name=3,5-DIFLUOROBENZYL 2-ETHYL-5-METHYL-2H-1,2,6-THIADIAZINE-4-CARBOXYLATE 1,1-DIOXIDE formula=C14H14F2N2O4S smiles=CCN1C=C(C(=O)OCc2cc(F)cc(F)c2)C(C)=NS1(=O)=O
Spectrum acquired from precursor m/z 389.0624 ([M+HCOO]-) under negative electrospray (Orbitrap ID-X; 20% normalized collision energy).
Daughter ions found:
# major (above 30% of base peak)
343.057 [C14H13F2N2O4S-]
# moderate (5-30%)
44.998 [CHO2-]	77.965 [NO2S-]	345.073 [C14H15F2N2O4S-]
# minor (below 5%)
201.033	236.052 [C12H8F2NO2-]	203.049
